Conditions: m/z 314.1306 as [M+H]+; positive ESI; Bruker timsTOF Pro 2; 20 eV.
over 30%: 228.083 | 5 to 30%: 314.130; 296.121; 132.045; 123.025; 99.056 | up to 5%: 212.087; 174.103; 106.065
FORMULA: C17H16FN3O2
SMILES: O=C(Nc1ccccc1CN1CCNC1=O)c1ccc(F)cc1
NAME: 4-fluoro-N-{2-[(2-oxoimidazolidin-1-yl)methyl]phenyl}benzamide
